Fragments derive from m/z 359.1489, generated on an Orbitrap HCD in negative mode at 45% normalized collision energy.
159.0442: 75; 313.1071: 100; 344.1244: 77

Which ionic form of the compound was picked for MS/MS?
[M-H]-
What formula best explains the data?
C20H24O6
Which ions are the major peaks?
344.1244 C19H20O6-; 313.1071 C18H17O5-; 159.0442 C10H7O2-
NPClassifier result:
Shikimates and Phenylpropanoids > Lignans
Name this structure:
Isolariciresinol
2D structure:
COc1cc(C2c3cc(O)c(OC)cc3CC(CO)C2CO)ccc1O
Source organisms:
Rubia yunnanensis, Taxus cuspidata and others
